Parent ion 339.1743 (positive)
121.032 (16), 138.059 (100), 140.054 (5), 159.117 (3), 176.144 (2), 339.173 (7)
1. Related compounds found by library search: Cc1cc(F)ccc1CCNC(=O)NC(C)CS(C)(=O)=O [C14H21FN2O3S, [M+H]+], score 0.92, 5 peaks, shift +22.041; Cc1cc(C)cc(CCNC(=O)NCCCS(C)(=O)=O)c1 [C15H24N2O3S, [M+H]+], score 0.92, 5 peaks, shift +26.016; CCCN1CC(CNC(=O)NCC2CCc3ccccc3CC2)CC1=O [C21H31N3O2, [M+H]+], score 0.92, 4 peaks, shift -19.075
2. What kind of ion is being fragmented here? [M+H]+
3. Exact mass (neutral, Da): 338.1664
4. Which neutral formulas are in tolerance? C17H26N2O3S (+1.8 ppm), C15H28FO5P (+3.5 ppm), C14H28Cl2N4O (+8.9 ppm); 43 CHNOPSFCl formulas within 10 ppm
5. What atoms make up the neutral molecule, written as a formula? C17H26N2O3S
6. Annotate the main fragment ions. 138.059 C4H12NO2S+; 121.032 C4H9O2S+
7. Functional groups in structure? sulfone, urea, benzene ring
8. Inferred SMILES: CS(=O)(=O)CCCNC(=O)NC1CCCC1Cc1ccccc1
9. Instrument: Bruker timsTOF Pro 2
10. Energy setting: 20 eV
11. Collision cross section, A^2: 176.0
